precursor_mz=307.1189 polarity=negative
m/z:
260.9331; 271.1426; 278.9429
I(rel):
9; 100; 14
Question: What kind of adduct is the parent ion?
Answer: [M+Cl]-
Question: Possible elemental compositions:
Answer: C8H21FN4O5 (-0.4 ppm), C12H16N8 (-1.1 ppm), C11H20N4O4 (+3.8 ppm), C9H22F2N4OS (+4.6 ppm); 5 CHNOPSFCl formulas within 5 ppm
Question: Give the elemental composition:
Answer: C12H16N8
Question: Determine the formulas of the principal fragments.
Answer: 271.1426 C12H15N8-
Question: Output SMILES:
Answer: Cc1cc(NCCc2nnc(C)n2C)n2ncnc2n1
Question: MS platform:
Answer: Orbitrap ID-X
Question: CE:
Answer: 15% (normalized)
